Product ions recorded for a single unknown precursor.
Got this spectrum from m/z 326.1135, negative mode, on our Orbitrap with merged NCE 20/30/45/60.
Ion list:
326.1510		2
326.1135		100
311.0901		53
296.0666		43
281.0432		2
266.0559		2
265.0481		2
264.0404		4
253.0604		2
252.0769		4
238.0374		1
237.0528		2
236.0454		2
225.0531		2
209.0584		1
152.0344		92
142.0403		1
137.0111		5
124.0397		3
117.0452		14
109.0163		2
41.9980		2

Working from [M-H]-: M = 326.1135 + 1.0073 = 327.1208 Da.
Got 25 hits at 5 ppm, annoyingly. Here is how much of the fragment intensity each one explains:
C11H18N7O3P -0.3 ppm, 59%
C12H17F4N3O3 +0.5 ppm, 51%
C10H14FN9O3 +1.3 ppm, 57%
C15H19F2N3OS -2.8 ppm, 52%
C17H17N3O4 -3.5 ppm, 98%
Best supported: C17H17N3O4, mass error -3.5 ppm, RDBE 11.
Key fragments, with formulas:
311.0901 C16H13N3O4-, loss of a methyl radical (CH3)
296.0666 C15H10N3O4-, loss of C2H6
252.0769 C14H10N3O2-, loss of C3H6O2 (methyl acetate or propionic acid)
117.0452 C7H5N2-, loss of C10H11NO4
Result: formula C17H17N3O4, SMILES COc1cc(NC(=O)c2n[nH]c3ccccc23)cc(OC)c1OC
